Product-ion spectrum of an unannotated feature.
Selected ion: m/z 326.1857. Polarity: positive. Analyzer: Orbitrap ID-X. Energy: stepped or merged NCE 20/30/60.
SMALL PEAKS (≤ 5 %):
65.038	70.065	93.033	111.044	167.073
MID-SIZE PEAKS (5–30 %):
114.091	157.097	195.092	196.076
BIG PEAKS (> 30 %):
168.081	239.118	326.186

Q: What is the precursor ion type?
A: [M+H]+
Q: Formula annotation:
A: C19H23N3O2
Q: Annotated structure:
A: O=C(NCCN1CCOCC1)N(c1ccccc1)c1ccccc1
Q: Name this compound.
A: 3-(2-morpholinoethyl)-1,1-diphenylurea
